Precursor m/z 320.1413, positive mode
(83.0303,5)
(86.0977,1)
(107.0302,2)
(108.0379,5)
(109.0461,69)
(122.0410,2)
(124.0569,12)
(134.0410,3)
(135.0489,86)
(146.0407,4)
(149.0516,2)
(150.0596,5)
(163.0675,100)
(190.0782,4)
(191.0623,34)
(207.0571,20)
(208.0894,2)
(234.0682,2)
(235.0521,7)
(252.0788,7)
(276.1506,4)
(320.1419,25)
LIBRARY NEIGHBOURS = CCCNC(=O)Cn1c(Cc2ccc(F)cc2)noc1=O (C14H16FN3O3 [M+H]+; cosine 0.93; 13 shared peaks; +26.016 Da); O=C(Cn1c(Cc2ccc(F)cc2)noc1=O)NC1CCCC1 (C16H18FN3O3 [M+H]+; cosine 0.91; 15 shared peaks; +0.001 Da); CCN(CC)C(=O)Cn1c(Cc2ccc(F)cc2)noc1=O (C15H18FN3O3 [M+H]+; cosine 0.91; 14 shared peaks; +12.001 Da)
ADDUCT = [M+H]+
CANDIDATE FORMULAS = C16H18FN3O3 (+2.5 ppm), C12H17N9S (+4.0 ppm), C14H15F2N7 (-5.3 ppm), C11H21N5O4S (+8.1 ppm), C9H23FN3O6P (+9.9 ppm); 44 CHNOPSFCl formulas within 10 ppm
FORMULA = C16H18FN3O3
PRECURSOR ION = C16H19FN3O3+
FRAGMENTS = 235.0521 C11H8FN2O3+, 207.0571 C10H8FN2O2+, 191.0623 C10H8FN2O+, 163.0675 C9H8FN2+, 109.0461 C7H6F+
DIAGNOSTIC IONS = 109.0461 = fluorobenzyl
SMILES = O=C(Cn1c(Cc2ccc(F)cc2)noc1=O)NCC1CCC1
INSTRUMENT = Bruker timsTOF Pro 2
COLLISION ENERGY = stepped 20/40/60 eV
CCS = 168.1
